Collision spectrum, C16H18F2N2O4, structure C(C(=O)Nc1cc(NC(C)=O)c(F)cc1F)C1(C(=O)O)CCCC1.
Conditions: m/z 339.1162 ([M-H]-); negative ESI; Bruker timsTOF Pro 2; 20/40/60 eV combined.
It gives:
122.0289 18 C6H3FN2-
143.0427 34 C6H5F2N2-
150.0234 8 C7H3FN2O-
153.0556 28 C8H9O3-
165.0467 14 C8H6FN2O-
185.0533 100 C8H7F2N2O-
279.0946 7 C14H13F2N2O2-
339.1159 19 C16H17F2N2O4-
Ion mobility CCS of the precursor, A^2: 179.1
